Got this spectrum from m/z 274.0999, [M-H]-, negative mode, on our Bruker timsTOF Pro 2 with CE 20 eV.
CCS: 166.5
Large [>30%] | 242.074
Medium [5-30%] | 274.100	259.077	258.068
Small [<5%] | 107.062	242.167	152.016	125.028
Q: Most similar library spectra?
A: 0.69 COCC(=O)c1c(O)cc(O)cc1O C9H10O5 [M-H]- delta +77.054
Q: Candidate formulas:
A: C14H14FN3O2 (+0.6 ppm), C11H18ClF4N (+2.9 ppm), C8H20Cl2FN5 (-2.9 ppm), C7H19F2N5S2 (+7.9 ppm), C7H19FN3O5P (+9.2 ppm); 24 CHNOPSFCl formulas within 10 ppm
Q: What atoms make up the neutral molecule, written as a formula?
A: C14H14FN3O2
Q: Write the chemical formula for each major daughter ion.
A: 259.077 C13H10FN3O2-; 258.068 C13H9FN3O2-; 242.074 C13H9FN3O-
Q: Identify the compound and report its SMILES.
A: COc1cc(F)ccc1NC(=O)c1cc(C2CC2)[nH]n1
